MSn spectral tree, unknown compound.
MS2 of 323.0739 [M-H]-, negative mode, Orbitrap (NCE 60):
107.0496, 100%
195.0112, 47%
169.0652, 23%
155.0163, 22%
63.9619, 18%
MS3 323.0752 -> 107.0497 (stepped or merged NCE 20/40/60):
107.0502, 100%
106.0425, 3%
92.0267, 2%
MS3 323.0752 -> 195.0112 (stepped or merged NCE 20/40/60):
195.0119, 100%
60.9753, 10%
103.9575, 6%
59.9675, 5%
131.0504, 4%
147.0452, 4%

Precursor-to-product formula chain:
C19H15O3S- -(C10H8)-> C9H7O3S-
1. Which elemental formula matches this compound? C19H16O3S
2. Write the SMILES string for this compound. Cc1ccc(S(=O)(=O)CC(=O)c2ccc3ccccc3c2)cc1
3. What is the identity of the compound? 1-(2-Naphthyl)-2-tosylethanone
